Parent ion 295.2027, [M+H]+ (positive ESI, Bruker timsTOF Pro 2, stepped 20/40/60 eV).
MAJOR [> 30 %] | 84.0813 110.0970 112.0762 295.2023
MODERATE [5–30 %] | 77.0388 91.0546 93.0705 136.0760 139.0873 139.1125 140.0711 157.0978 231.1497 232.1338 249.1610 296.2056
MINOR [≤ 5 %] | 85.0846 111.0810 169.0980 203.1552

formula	C16H26N2O3
smiles	CCOC1CC(NC(=O)C2(C)CCCNC2=O)C12CCC2
